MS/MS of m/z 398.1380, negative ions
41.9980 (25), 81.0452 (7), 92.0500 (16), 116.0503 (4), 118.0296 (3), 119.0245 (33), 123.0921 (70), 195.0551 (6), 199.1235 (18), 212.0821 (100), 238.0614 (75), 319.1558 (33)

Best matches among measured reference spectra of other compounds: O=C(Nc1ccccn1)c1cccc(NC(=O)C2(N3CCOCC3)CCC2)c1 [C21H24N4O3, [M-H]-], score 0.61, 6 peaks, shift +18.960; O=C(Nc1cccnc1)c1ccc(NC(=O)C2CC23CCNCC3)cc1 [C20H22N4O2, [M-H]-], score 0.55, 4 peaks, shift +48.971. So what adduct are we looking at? [M+Cl]-. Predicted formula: C20H21N5O2. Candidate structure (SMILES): N(C(=O)c1cccc(NC(=O)c2cc(C(C)(C)C)[nH]n2)c1)c1ccncc1. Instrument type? Orbitrap ID-X. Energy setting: 60% (normalized).
